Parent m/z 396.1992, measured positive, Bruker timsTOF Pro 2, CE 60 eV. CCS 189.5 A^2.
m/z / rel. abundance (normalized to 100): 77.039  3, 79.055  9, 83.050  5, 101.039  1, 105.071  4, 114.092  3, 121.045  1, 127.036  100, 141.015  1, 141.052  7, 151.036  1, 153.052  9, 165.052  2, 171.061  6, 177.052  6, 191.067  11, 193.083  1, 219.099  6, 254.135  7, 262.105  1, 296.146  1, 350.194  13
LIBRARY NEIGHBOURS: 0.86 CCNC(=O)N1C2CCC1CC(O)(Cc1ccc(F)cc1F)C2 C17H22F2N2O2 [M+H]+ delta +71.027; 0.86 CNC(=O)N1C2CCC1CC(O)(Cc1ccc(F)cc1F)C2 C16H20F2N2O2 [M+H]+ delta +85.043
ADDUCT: [M+H]+
NEUTRAL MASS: 395.1908
CANDIDATE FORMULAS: C11H28F3N7O3S (-1.8 ppm), C21H27F2NO4 (+2.8 ppm), C17H26FN7OS (+4.0 ppm); 69 CHNOPSFCl formulas within 10 ppm
FORMULA: C21H27F2NO4
GROUPS: carboxylic acid, amide, alcohol, benzene ring, piperidine, pyrrolidine, aryl fluoride
SMILES: CC(C)(CC(=O)O)CC(=O)N1C2CCC1CC(O)(Cc1ccc(F)cc1F)C2
